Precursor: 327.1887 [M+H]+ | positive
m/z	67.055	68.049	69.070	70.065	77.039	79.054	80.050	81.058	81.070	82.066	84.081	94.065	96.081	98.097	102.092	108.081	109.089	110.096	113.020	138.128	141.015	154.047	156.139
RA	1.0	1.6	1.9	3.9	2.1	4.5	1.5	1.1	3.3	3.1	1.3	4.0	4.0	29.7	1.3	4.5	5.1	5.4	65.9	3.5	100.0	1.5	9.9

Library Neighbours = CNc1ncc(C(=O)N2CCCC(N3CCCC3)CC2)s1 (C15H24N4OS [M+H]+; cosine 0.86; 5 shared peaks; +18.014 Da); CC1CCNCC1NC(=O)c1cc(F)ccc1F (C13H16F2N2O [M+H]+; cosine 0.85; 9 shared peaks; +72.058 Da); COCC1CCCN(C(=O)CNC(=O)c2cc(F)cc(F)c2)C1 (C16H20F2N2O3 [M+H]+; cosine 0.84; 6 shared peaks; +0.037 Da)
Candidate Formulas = C12H22N8O3 (-0.2 ppm), C14H25F3N2O3 (-0.9 ppm), C17H24F2N2O2 (+2.6 ppm); 30 CHNOPSFCl formulas within 10 ppm
Formula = C17H24F2N2O2
Fragments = 156.139 C9H18NO+, 141.015 C7H3F2O+, 113.020 C6H3F2+, 110.096 C7H12N+, 98.097 C6H12N+
Rdbe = 6
Smiles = CC(O)CN1CCC(CN(C)C(=O)c2cc(F)cc(F)c2)CC1
Instrument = Bruker timsTOF Pro 2
Collision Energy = 60 eV
Ccs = 176.0
